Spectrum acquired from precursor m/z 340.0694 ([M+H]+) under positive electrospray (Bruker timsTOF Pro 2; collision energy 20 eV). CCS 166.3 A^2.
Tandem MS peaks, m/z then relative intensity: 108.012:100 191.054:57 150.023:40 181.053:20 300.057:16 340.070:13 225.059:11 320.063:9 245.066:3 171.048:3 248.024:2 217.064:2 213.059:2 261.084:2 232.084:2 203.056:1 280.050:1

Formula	C10H12F3N5O3S
Smiles	Cn1cc(-c2noc(CCNS(C)(=O)=O)n2)c(C(F)(F)F)n1
Name	N-(2-{3-[1-methyl-3-(trifluoromethyl)-1H-pyrazol-4-yl]-1,2,4-oxadiazol-5-yl}ethyl)methanesulfonamide
